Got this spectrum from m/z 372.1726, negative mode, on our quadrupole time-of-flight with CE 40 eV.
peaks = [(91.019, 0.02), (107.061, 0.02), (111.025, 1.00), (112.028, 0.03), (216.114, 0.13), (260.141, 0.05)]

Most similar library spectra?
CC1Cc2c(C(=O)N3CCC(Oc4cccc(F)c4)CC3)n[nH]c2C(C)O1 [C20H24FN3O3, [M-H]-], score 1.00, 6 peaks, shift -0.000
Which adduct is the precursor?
[M-H]-
What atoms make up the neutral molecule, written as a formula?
C20H24FN3O3
Title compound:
rac-1-[(5R,7S)-5,7-dimethyl-1H,4H,5H,7H-pyrano[3,4-c]pyrazole-3-carbonyl]-4-(4-fluorophenoxy)piperidine
What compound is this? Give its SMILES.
CC1Cc2c(C(=O)N3CCC(Oc4ccc(F)cc4)CC3)n[nH]c2C(C)O1
